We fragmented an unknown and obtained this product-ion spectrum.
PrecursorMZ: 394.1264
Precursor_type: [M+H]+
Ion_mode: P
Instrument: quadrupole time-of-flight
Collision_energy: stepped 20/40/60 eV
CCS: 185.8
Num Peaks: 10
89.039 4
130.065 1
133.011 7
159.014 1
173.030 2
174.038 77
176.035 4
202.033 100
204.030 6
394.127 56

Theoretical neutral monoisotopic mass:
393.1181
Formula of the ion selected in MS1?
C18H24N3O3S2+
Major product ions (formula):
202.033 C11H8NOS+, 174.038 C10H8NS+, 89.039 C7H5+
Identify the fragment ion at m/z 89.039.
C7H5+
The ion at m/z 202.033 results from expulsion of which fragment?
C7H16N2O2S
Formula:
C18H23N3O3S2
What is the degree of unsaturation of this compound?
9
Functional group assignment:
amide, sulfonamide, benzene ring, piperidine, thiazole
Q: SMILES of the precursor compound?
c1c(C(=O)N2CCC(CNS(C)(=O)=O)CC2)cccc1-c1csc(C)n1
